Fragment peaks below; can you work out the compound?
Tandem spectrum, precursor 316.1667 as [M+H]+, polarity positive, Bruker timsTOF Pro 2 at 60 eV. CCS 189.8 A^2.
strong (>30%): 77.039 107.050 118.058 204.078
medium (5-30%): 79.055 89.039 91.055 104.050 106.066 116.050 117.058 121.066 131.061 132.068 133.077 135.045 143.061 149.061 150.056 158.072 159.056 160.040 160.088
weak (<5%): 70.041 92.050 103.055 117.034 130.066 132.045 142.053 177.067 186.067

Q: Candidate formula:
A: C17H21N3O3
Q: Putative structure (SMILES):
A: O=C(OC1CCCC(OC)C1)c1ccc(-n2cncn2)c(C)c1
